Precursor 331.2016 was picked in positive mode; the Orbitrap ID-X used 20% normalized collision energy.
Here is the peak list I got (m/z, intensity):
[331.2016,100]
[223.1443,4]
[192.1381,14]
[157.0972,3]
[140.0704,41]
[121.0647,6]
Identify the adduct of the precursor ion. [M+H]+. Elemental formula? C19H26N2O3. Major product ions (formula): 192.1381 C12H18NO+, 140.0704 C7H10NO2+, 121.0647 C8H9O+. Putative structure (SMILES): COc1ccccc1CC1CCCN1C(=O)C1CCN(C)C(=O)C1.
